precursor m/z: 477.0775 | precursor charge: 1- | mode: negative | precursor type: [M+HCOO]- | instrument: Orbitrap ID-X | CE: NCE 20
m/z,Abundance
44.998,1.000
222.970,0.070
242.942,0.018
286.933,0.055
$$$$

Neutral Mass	432.0797
Formula	C19H21BrN4O3
Smiles	COc1ccc(N2CC(C(=O)N3CC(Cn4cc(Br)cn4)C3)CC2=O)cc1
